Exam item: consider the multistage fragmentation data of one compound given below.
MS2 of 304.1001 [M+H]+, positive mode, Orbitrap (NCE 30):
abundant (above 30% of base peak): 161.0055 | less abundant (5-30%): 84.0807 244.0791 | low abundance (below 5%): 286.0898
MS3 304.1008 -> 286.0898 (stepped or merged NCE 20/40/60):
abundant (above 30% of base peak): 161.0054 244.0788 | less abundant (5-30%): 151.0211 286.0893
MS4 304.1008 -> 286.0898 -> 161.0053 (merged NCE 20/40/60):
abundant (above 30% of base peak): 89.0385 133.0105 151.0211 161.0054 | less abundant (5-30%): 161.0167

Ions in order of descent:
C16H18NO3S+ -(H2O)-> C16H16NO2S+ -(C7H11NO)-> C9H5OS+
Question: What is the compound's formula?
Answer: C16H17NO3S
Question: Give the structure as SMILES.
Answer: O=C(O)CC1CCCCN1C(=O)c1cccc2ccsc12
